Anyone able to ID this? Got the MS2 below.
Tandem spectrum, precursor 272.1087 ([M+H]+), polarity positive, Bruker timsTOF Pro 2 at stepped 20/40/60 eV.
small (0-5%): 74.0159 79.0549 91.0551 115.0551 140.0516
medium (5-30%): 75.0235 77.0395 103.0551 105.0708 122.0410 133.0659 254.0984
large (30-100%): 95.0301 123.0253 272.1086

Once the [M+H]+ adduct is accounted for, M = 272.1087 - 1.0073 = 271.1014 Da.
Of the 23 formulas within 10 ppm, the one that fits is C16H14FNO2 (+2.1 ppm, RDBE 10).
Can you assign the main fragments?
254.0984 C16H13FNO+, loss of water (H2O)
123.0253 C7H4FO+, loss of C9H11NO
122.0410 C7H5FN+, loss of C9H10O2
95.0301 C6H4F+, loss of C10H11NO2
Possible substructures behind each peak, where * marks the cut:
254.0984 *CC(C*)(NC(=O)c1ccc(F)cc1)c1ccccc1
123.0253 *C(=O)c1ccc(F)cc1
95.0301 *c1ccc(F)cc1
These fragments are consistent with 4-fluoro-N-(3-phenyloxetan-3-yl)benzamide, C16H14FNO2 (c1cccc(C2(NC(=O)c3ccc(F)cc3)COC2)c1).
